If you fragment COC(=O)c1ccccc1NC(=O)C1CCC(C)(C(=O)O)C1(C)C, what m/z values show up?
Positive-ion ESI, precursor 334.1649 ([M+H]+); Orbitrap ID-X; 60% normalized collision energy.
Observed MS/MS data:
large, 30-100% at m/z 109.1008 [C8H13+]	120.0439 [C7H6NO+].
medium, 5-30% at m/z 67.0538 [C5H7+]	92.0490 [C6H6N+].
small, 0-5% at m/z 81.0694 [C6H9+]	137.0957 [C9H13O+].
